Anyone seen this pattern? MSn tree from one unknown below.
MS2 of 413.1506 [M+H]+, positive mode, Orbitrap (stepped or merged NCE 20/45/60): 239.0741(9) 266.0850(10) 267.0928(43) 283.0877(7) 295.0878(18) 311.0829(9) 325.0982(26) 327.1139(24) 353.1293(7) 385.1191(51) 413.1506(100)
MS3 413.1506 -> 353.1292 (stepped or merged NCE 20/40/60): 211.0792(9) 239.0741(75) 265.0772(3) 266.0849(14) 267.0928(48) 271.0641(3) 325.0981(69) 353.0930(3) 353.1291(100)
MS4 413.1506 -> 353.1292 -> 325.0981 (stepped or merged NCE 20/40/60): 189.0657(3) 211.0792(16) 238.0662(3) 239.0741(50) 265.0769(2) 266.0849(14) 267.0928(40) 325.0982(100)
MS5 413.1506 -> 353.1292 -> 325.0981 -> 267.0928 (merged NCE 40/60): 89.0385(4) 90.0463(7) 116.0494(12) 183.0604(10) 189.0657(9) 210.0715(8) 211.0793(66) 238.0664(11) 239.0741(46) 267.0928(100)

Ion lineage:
C22H22FN2O5+ -(C2H4O2)-> C20H18FN2O3+ -(C2H4)-> C18H14FN2O3+ -(C2H2O2)-> C16H12FN2O+
formula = C22H21FN2O5
smiles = CCOC(=O)COc1cc(-c2ccc(F)cc2)nc2ccc(NC(=O)COC)cc12
name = ETHYL 2-{[2-(4-FLUOROPHENYL)-6-(2-METHOXYACETAMIDO)QUINOLIN-4-YL]OXY}ACETATE
